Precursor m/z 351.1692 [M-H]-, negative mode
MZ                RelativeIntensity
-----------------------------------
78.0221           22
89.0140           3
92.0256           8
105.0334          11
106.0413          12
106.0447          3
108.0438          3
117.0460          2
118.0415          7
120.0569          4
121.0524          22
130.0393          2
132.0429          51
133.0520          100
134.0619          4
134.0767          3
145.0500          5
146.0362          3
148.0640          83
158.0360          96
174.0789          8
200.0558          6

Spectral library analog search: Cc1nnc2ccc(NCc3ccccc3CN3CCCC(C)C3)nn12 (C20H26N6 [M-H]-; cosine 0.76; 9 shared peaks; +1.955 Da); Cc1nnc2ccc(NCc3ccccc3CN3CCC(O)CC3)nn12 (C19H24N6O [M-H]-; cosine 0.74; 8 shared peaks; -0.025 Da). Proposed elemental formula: C17H20N8O. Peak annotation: 158.0360 C8H4N3O-, 148.0640 C6H6N5-, 133.0520 C6H5N4-. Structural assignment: Cc1nnc2ccc(NC3CC(=O)N(C4CC4)C3c3ccnn3C)nn12. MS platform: Bruker timsTOF Pro 2. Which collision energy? 60 eV. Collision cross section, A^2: 184.1.
